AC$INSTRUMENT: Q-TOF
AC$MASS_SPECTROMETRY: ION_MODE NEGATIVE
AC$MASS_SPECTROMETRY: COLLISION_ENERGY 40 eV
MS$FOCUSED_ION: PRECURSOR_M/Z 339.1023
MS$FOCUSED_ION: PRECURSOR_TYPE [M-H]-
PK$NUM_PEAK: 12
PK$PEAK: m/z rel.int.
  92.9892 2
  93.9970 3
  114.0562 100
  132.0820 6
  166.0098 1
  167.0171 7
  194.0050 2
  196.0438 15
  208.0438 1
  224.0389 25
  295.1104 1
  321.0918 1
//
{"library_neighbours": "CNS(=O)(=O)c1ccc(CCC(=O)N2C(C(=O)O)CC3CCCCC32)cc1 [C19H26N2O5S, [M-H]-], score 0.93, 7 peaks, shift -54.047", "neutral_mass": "340.1093", "candidate_formulas": "C15H20N2O5S (+0.8 ppm), C23H16O3 (-1.1 ppm), C8H15ClF2N10O (+2.6 ppm), C13H23ClFN2O3P (-6.8 ppm); 85 CHNOPSFCl formulas within 10 ppm", "formula": "C15H20N2O5S", "smiles": "CNS(=O)(=O)c1ccc(CCC(=O)N2CCCC2C(=O)O)cc1", "name": "(2R)-1-{3-[4-(methylsulfamoyl)phenyl]propanoyl}pyrrolidine-2-carboxylic acid"}
